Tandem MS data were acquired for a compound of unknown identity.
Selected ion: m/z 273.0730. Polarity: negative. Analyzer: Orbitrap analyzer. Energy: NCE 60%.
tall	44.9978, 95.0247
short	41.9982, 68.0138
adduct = [M+HCOO]-
formula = C9H12N2O5
smiles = C1(CO)OC(n2cccnc2=O)C(O)C1O
name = Zebularine
